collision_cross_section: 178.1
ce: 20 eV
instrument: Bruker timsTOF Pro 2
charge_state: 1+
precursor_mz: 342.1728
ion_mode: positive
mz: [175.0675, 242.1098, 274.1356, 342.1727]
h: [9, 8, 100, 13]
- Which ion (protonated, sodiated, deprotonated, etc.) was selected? [M+H]+
- Enter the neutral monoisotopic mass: 341.1652
- Molecular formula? C18H20FN5O
- Which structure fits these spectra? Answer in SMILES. c1(-n2ccc(CN3CC(OC)CC3c3ncc[nH]3)n2)ccccc1F
